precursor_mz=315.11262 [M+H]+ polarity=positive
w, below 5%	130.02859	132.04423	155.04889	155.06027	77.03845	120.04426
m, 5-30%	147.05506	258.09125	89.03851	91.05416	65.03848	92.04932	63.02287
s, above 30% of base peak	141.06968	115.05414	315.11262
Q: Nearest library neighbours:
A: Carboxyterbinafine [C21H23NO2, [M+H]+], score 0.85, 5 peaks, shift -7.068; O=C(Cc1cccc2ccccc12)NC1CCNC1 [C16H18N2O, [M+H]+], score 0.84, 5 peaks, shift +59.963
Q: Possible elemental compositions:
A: C20H14N2O2 (-0.6 ppm), C10H20F2N4OS2 (+2.2 ppm), C10H20FN2O6P (+3.3 ppm), C14H20Cl2N4 (-3.7 ppm); 29 CHNOPSFCl formulas within 5 ppm
Q: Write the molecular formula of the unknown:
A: C20H14N2O2
Q: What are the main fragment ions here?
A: 147.05506 C8H7N2O+; 141.06968 C11H9+; 130.02859 C8H4NO+
Q: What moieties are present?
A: ketone; benzene ring; pyrimidine
Q: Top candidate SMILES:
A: O=C(Cn1cnc2ccccc2c1=O)c1ccc2ccccc2c1
Q: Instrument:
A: Orbitrap ID-X, MSn scans merged into one pseudo-MS2
Q: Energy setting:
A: stepped or merged NCE 20/40/45/60
